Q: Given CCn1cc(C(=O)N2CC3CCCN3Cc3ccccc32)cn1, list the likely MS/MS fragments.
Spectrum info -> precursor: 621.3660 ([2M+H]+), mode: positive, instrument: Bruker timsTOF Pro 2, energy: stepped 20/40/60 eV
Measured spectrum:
tall: m/z 123.0557 311.1866
medium: m/z 228.1135
short: m/z 95.0245 187.1251
CCS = 240.6
